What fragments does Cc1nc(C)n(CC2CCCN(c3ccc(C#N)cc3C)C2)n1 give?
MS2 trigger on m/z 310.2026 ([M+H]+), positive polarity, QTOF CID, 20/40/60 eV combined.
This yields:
dominant: [159.093; 213.139; 310.203]
intermediate: [116.050; 143.061; 144.069; 145.077]
minor: [112.088]
